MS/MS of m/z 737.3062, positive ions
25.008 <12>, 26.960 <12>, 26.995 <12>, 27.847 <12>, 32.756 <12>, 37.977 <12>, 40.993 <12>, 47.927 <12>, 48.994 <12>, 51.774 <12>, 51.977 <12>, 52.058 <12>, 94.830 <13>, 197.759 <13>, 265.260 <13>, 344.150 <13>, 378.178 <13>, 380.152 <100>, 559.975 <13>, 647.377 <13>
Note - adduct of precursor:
[2M+Na]+
MolecularFormula:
C21H19N5O
Major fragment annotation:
344.150 C20H18N5O+; 48.994 CNNa+
Annotation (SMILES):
Cc1nccc(C(=O)NC(c2ccccc2)c2nc3ccccc3n2C)n1
Instrument:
Bruker timsTOF Pro 2
CE:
20/40/60 eV combined
Collision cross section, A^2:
272.9
